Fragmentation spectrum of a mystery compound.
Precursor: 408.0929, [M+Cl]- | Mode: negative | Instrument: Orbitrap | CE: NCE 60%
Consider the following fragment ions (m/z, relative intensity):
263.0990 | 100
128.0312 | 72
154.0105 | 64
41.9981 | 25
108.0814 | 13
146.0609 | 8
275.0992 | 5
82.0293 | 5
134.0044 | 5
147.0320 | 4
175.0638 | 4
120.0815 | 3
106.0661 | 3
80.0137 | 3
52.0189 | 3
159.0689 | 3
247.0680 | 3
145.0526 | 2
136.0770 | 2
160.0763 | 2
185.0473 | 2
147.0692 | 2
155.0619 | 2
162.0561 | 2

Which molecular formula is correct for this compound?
C19H17F2N3O3
Any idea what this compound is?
GLP-26
Putative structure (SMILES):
C#CCNC(=O)C(=O)c1c(C)c(C(=O)Nc2ccc(F)c(F)c2)n(C)c1C
